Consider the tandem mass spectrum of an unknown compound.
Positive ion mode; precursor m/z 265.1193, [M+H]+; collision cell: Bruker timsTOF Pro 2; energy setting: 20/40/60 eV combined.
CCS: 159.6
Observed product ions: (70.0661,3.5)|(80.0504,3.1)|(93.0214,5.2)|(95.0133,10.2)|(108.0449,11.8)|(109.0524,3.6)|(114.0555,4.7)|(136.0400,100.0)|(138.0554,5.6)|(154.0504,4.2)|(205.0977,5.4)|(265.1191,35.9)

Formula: C13H16N2O4
Groups: carboxylic acid, amide, methoxy, pyridine, pyrrolidine
Name: 2-[1-(6-methoxypyridine-3-carbonyl)pyrrolidin-2-yl]acetic acid
Smiles: COc1ccc(C(=O)N2CCCC2CC(=O)O)cn1
